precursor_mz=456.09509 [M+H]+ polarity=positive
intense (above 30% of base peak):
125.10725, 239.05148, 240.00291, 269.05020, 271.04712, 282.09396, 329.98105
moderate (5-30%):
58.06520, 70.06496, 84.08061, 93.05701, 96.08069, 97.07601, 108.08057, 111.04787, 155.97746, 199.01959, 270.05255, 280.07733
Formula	C20H20ClF2N3O3S
Fragments	329.98105 C13H7ClF2NO3S+; 125.10725 C7H13N2+; 84.08061 C5H10N+
Groups	amide, tertiary amine, aniline nitrogen, sulfonamide, benzene ring, piperazine, pyrrolidine
Smiles	O=C(c1cc(S(=O)(=O)Nc2ccccc2F)c(F)cc1Cl)N1CCN2CCCC2C1
Instrument	Orbitrap ID-X
Collision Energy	NCE 45
